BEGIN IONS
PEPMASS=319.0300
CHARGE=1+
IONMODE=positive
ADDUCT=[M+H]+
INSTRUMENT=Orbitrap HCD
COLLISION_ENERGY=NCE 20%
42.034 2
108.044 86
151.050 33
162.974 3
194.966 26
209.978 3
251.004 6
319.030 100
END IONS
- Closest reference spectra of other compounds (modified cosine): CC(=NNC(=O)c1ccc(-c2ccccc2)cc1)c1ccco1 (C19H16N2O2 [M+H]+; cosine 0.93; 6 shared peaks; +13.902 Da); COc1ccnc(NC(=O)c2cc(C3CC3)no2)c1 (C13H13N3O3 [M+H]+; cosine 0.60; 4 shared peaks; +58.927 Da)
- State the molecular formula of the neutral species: C15H11ClN2O2S
- Which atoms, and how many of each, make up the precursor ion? C15H12ClN2O2S+
- Molecular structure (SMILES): CC(=NNC(=O)c1sc2ccccc2c1Cl)c1ccco1
